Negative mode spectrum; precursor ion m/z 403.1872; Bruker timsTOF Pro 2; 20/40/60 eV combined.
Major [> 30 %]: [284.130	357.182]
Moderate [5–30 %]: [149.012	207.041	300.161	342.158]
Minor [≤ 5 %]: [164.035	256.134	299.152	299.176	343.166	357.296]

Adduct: [M+HCOO]-
Candidate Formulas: C20H26N2O4 (-0.7 ppm), C18H25F3N2O2 (+6.1 ppm), C14H28F2N2O6 (-7.1 ppm); 54 CHNOPSFCl formulas within 10 ppm
Formula: C20H26N2O4
Neutral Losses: CH2O2 (formic acid from the adduct) to 357.182
Smiles: COc1ccc(NC(=O)C23CC4CC(CC(C4)C2)C3)cc1OCC(N)=O
